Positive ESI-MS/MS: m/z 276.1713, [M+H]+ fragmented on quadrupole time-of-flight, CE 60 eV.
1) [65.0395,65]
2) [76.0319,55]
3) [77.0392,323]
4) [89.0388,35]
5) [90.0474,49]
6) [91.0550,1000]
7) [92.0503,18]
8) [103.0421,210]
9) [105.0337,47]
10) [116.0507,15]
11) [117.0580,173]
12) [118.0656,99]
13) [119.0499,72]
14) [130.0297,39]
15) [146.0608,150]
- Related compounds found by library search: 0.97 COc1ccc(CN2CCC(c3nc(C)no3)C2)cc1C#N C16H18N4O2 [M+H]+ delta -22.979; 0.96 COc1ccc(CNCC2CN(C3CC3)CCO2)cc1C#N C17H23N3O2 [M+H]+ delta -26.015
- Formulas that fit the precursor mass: C12H22FN3O3 (-1.8 ppm), C15H21N3O2 (+2.3 ppm), C12H25N3O2S (-9.9 ppm); 9 CHNOPSFCl formulas within 10 ppm
- Anyone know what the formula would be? C15H21N3O2
- Write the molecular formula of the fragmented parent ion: C15H22N3O2+
- Which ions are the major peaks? 146.0608 C9H8NO+, 117.0580 C8H7N+, 103.0421 C7H5N+, 91.0550 C7H7+, 77.0392 C6H5+
- Diagnostic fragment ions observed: 91.0550 = benzyl/tropylium, 77.0392 = phenyl
- Known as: 2-methoxy-5-({[(4-methylmorpholin-2-yl)methyl]amino}methyl)benzonitrile
- What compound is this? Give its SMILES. COc1ccc(CNCC2CN(C)CCO2)cc1C#N
